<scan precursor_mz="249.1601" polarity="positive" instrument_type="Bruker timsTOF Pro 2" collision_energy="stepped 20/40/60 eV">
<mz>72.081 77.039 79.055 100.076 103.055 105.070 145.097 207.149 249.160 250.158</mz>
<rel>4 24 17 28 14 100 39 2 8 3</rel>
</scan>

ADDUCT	[M+H]+
FORMULA	C14H20N2O2
SMILES	CC1CN(C(C)c2ccccc2)CC(C(N)=O)O1
